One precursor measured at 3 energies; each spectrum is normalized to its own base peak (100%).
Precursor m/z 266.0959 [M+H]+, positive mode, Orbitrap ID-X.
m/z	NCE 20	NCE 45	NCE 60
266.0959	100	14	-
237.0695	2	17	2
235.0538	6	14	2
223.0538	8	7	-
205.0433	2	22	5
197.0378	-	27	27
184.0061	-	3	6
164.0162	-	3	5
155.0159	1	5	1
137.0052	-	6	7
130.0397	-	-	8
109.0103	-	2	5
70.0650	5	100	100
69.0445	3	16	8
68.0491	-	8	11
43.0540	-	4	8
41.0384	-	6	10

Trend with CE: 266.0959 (C12H16N3O2S+) dominant early, 70.0650 (C4H8N+) dominant late.
FRAGMENTS	237.0695 C11H13N2O2S+, 235.0538 C11H11N2O2S+, 205.0433 C10H9N2OS+, 197.0378 C8H9N2O2S+, 70.0650 C4H8N+, 69.0445 C3H5N2+, 68.0491 C4H6N+, 41.0384 C3H5+
FORMULA	C12H15N3O2S
SMILES	CN(C1=NS(=O)(=O)c2ccccc21)C1CCNC1
